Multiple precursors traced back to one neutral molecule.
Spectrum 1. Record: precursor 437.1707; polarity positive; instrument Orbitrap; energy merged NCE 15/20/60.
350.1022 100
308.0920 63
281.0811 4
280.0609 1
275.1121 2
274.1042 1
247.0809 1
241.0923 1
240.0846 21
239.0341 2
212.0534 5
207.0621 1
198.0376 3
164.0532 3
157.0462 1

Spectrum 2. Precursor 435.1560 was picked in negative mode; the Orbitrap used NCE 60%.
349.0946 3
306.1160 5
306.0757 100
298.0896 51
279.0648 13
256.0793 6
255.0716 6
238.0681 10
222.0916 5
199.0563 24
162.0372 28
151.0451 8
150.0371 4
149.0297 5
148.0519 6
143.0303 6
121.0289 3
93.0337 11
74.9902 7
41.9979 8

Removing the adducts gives 436.1634 from 437.1707 as [M+H]+, 436.1633 from 435.1560 as [M-H]-.
1. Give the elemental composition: C22H26F2N2O3S
2. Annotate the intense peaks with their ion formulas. from the [M+H]+ precursor, 350.1022 C18H18F2NO2S+; 308.0920 C16H16F2NOS+
3. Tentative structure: CC(=O)Nc1sc2c(c1C(c1ccc(OC(F)F)cc1)N1CCOCC1)CCCC2
